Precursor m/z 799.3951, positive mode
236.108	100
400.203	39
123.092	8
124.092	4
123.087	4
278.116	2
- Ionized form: [2M+H]+
- Monoisotopic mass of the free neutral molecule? 399.1947
- Predicted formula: C25H25N3O2
- Main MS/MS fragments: 400.203 C25H26N3O2+; 236.108 C16H14NO+; 123.092 C7H11N2+
- Proposed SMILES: COc1ccc(-c2[nH]c3ccccc3c2CCC(=O)NC(C)c2ccncc2)cc1
- Instrument: Bruker timsTOF Pro 2
- Energy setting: 60 eV
- CCS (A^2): 268.3
